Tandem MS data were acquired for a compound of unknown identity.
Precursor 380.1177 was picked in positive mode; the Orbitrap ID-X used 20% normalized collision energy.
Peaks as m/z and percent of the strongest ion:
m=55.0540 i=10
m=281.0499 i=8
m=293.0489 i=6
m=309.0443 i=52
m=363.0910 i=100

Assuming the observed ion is [M+H]+, M is 380.1177 - 1.0073 = 379.1104 Da.
Elemental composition C19H17N5O2S (+0.3 ppm, RDBE 14), picked from 59 formulas within 5 ppm.
Product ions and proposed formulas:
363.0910 C19H15N4O2S+, loss of ammonia (H3N)
309.0443 C15H9N4O2S+, loss of C4H9N
293.0489 C15H9N4OS+, loss of C4H9NO
281.0499 C14H9N4OS+, loss of C5H9NO
55.0540 C4H7+, loss of C15H11N5O2S
These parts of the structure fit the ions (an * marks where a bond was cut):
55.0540 *CC1CC1
Which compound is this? BAY 60-6583, C19H17N5O2S, SMILES N#Cc1c(N)nc(SCC(N)=O)c(C#N)c1-c1ccc(OCC2CC2)cc1.
What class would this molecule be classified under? Organoheterocyclic compounds > Pyridines and derivatives > Phenylpyridines
